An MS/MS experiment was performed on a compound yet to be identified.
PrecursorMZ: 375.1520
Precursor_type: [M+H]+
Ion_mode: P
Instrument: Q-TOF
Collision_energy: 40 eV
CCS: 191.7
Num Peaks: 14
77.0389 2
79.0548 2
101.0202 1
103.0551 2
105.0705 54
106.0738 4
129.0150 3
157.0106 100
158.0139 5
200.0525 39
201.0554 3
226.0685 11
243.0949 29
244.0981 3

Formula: C20H20F2N2O3
Smiles: C1CN(C(=O)c2c(F)ccc(O)c2F)CCN1C(=O)Cc1ccc(C)cc1
